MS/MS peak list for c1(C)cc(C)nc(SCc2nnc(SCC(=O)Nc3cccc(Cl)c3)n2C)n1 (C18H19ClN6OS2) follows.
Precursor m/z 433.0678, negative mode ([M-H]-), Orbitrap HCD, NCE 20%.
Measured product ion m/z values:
+++ >30%	139.033	433.067
++ 5-30%	197.977	266.053	306.048	359.084
+ <5%	182.967
